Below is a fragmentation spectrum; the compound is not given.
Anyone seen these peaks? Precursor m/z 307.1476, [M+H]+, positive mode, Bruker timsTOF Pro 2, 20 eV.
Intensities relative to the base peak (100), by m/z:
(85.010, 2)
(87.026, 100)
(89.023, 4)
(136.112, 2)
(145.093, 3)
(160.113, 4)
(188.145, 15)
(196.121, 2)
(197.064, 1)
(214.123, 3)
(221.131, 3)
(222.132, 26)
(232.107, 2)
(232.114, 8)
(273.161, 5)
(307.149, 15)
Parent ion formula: C16H23N2O2S+. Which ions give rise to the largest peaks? 273.161 C16H21N2O2+, 87.026 C4H7S+. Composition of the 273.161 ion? C16H21N2O2+. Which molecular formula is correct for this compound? C16H22N2O2S. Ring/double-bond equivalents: 7. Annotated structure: C1SCCC1N(C)C(=O)C(=O)Nc1ccccc1CCC.
